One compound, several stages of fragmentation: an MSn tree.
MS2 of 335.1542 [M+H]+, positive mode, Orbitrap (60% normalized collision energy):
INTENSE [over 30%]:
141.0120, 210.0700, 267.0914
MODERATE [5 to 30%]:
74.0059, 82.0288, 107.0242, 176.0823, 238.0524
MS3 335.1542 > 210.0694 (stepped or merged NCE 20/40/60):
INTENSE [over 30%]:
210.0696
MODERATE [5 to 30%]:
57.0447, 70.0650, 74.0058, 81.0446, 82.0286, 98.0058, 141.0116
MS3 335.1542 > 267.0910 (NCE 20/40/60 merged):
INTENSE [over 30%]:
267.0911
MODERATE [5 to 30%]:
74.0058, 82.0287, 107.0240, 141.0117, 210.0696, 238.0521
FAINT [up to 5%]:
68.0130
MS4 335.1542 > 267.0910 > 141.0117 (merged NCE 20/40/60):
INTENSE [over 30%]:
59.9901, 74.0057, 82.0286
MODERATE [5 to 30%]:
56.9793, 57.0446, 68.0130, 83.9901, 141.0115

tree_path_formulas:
C16H23N4O2S+ -(C5H8)-> C11H15N4O2S+
- Provide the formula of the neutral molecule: C16H22N4O2S
- Best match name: 5-(cyclopentylthio)-1,3-dimethyl-7-propylpyrimido[4,5-d]pyrimidine-2,4(1H,3H)-dione
- Best-matching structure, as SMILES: CCCc1nc(SC2CCCC2)c2c(=O)n(C)c(=O)n(C)c2n1
